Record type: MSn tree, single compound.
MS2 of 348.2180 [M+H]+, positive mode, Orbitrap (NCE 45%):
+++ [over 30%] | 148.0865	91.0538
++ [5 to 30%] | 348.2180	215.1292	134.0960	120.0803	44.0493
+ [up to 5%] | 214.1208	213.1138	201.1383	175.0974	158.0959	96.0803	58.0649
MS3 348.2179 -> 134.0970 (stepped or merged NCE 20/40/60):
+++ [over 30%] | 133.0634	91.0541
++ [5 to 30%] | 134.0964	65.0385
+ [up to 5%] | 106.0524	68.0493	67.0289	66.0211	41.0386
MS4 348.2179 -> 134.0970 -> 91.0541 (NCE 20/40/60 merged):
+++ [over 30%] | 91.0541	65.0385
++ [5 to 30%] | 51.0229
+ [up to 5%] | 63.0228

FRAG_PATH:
C21H26N5+ -(C12H14N4)-> C9H12N+ -(C2H5N)-> C7H7+
1. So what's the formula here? C21H25N5
2. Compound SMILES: Cc1cc(N2CC3CN(Cc4ccccc4)CC3C2)n2nc(C)cc2n1
